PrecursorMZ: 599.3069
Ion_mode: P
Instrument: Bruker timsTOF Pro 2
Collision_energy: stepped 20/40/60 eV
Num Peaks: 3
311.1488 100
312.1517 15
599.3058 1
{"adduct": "[2M+Na]+", "formula": "C15H20N4O2"}
